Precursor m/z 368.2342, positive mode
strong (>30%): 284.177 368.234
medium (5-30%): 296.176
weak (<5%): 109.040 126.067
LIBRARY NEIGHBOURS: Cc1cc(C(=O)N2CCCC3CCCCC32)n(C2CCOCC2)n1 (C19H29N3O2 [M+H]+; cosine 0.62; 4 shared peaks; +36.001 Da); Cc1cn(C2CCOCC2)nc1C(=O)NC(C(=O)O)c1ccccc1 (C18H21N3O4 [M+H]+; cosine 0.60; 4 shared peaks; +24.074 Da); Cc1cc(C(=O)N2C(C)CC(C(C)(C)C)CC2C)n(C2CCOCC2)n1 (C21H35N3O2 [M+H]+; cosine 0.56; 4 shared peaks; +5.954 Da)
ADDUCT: [M+H]+
NEUTRAL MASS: 367.2260
FORMULA: C22H29N3O2
FRAGMENTS: 296.176 C18H22N3O+, 284.177 C17H22N3O+, 109.040 C5H5N2O+
RDBE: 10
SMILES: Cc1cc(C(=O)NCC2CCCC2c2ccccc2)n(C2CCOCC2)n1
INSTRUMENT: Bruker timsTOF Pro 2
COLLISION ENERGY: 20 eV
